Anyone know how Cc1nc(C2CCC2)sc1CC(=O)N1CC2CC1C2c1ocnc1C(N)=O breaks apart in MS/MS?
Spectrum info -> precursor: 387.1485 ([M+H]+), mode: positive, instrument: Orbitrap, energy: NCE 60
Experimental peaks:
(152.035, 100)
(138.038, 74)
(139.046, 61)
(166.033, 53)
(151.051, 49)
(108.045, 20)
(134.024, 17)
(149.043, 16)
